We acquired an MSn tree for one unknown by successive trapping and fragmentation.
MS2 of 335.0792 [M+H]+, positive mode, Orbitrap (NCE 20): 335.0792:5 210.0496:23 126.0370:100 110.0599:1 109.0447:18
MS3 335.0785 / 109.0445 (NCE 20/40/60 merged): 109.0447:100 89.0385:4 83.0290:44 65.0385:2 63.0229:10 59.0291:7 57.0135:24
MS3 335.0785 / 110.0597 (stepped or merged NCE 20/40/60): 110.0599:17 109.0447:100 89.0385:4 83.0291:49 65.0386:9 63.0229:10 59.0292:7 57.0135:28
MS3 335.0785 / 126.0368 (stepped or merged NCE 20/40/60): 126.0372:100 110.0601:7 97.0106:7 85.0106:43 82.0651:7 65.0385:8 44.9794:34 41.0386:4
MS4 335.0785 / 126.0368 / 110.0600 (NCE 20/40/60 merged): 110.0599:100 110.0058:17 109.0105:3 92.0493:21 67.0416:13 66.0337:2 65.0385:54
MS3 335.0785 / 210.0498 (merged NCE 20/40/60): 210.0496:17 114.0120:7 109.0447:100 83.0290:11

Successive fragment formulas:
C15H16FN4S2+, minus C8H10N4S2 gives C7H6F+
C15H16FN4S2+, minus C9H8FN3S gives C6H8NS+
C15H16FN4S2+, minus C6H7NS gives C9H9FN3S+
FORMULA	C15H15FN4S2
SMILES	Cc1ccsc1CNn1cnnc1SCc1ccccc1F
NAME	3-[(2-fluorobenzyl)sulfanyl]-N-[(3-methylthiophen-2-yl)methyl]-4H-1,2,4-triazol-4-amine
